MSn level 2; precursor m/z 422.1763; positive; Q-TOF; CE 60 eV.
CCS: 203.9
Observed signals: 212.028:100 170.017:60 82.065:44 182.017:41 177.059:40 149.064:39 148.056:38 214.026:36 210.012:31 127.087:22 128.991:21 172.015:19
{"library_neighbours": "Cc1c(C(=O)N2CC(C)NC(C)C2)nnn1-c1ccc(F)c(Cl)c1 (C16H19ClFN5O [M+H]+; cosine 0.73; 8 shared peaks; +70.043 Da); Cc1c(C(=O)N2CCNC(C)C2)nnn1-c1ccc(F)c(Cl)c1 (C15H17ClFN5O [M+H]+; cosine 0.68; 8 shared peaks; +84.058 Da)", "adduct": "[M+H]+", "candidate_formulas": "C12H27Cl2F2N9O (+1.6 ppm), C20H25ClFN5O2 (+2.2 ppm), C15H28N5O7P (-8.6 ppm), C14H32ClN3O7S (+9.7 ppm); 139 CHNOPSFCl formulas within 10 ppm", "formula": "C20H25ClFN5O2", "fragments": "128.991 C6H3ClF+; 82.065 C5H8N+", "rdbe": "10", "smiles": "Cc1c(C(=O)N2CCC(C3OCCCC3N)CC2)nnn1-c1ccc(F)c(Cl)c1"}
